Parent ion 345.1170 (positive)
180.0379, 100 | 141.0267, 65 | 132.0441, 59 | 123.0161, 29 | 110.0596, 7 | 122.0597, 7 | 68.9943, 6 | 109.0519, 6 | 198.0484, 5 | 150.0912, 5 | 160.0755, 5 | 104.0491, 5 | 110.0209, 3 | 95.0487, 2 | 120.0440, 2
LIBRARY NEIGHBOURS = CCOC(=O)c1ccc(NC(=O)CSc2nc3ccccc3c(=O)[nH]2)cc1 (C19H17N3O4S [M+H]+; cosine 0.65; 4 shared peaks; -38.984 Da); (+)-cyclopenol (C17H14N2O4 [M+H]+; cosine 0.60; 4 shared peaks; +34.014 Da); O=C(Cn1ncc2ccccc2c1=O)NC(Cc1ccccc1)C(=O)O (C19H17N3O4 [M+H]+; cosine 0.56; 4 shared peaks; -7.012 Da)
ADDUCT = [M+H]+
FORMULA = C14H15F3N4O3
GROUPS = amide, benzene ring, trifluoromethyl
SMILES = CCOc1ccccc1NC(=O)Cn1nc(C(F)(F)F)n(C)c1=O
INSTRUMENT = Orbitrap ID-X
COLLISION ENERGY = 60% (normalized)
